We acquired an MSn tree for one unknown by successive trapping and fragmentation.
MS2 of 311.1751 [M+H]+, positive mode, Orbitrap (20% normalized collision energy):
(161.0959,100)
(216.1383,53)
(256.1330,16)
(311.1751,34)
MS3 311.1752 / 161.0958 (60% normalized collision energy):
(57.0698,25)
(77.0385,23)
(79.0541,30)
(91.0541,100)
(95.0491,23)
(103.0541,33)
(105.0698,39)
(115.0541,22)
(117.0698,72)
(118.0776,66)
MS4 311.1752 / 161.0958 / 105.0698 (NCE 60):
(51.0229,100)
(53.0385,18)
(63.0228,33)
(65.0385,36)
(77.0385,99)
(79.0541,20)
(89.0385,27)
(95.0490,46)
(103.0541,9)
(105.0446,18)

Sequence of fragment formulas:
C19H23N2O2+, minus C8H10N2O gives C11H13O+, minus C3H4O gives C8H9+
State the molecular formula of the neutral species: C19H22N2O2. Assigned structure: O=C(c1ccc(C(C)(C)C)cc1)N1CC(Oc2ccncc2)C1.
